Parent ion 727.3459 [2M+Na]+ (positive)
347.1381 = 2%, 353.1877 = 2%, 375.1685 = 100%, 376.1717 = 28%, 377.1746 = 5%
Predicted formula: C21H24N2O3
Assign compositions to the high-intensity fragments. 375.1685 C21H24N2NaO3+
Functional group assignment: amide, methoxy, benzene ring
Which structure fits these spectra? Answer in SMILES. COc1ccccc1CC(=O)NCc1cccc(NC(=O)C2CCC2)c1
MS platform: Bruker timsTOF Pro 2
Which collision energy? 20/40/60 eV combined
Collision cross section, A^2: 263.4
